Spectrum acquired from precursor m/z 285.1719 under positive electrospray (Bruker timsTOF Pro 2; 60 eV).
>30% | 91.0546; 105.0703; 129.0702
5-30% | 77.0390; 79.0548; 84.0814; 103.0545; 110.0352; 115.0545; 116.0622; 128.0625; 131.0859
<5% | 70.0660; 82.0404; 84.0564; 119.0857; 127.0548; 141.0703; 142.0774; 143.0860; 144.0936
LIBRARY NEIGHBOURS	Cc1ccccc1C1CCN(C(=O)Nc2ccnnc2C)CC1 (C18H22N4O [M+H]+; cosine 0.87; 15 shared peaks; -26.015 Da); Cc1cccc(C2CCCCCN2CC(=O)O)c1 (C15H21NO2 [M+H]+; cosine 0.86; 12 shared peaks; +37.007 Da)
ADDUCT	[M+H]+
FORMULA	C16H20N4O
SMILES	Cc1ccc(C2CCCCN2C(=O)Nc2cn[nH]c2)cc1
NAME	2-(4-methylphenyl)-N-(1H-pyrazol-4-yl)piperidine-1-carboxamide
